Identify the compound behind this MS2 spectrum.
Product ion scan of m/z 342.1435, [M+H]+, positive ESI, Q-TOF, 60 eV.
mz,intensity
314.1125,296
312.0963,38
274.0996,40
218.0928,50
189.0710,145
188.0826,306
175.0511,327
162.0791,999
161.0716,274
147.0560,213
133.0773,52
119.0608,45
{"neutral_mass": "341.1351", "precursor_ion": "C16H19F3N3O2+", "fragments": "314.1125 C14H15F3N3O2+; 218.0928 C11H12N3O2+; 175.0511 C9H7N2O2+; 162.0791 C9H10N2O+; 119.0608 C7H7N2+", "neutral_losses": "C2H4 (ethylene) to 314.1125", "formula": "C16H18F3N3O2", "rdbe": "8", "groups": "amide; aniline nitrogen; benzene ring; trifluoromethyl", "smiles": "CN(C)c1nc2cc(C(=O)NCC3(C(F)(F)F)CCC3)ccc2o1", "name": "2-(dimethylamino)-N-{[1-(trifluoromethyl)cyclobutyl]methyl}-1,3-benzoxazole-5-carboxamide"}
